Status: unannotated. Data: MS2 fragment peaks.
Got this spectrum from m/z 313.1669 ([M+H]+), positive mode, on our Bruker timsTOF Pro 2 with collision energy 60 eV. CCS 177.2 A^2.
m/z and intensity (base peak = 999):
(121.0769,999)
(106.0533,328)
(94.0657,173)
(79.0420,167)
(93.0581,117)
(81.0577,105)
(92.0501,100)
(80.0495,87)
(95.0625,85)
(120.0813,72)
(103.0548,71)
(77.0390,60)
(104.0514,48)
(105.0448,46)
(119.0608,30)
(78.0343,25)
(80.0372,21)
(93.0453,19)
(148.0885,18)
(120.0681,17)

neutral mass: 312.1586
precursor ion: C17H21N4O2+
fragments: 121.0769 C7H9N2+; 106.0533 C6H6N2+; 79.0420 C5H5N+
diagnostic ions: 77.0390 = phenyl
formula: C17H20N4O2
rdbe: 10
groups: amide, aniline nitrogen, benzene ring, pyridine
smiles: CN(C)c1ccnc(C(=O)NC(C)(C(N)=O)c2ccccc2)c1
